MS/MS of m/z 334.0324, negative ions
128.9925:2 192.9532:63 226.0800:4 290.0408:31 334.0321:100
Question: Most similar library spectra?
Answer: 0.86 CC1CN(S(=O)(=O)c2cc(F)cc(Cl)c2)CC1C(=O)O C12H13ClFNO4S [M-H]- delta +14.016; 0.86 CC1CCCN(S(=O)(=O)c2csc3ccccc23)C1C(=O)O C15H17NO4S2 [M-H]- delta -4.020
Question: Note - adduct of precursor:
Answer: [M-H]-
Question: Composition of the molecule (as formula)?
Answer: C13H15ClFNO4S
Question: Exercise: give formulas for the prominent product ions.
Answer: 290.0408 C12H14ClFNO2S-; 192.9532 C6H3ClFO2S-
Question: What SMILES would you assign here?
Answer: CC1CN(S(=O)(=O)c2cc(F)cc(Cl)c2)CCC1C(=O)O
Question: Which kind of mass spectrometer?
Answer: Bruker timsTOF Pro 2
Question: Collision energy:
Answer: 20 eV
Question: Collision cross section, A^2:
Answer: 181.0
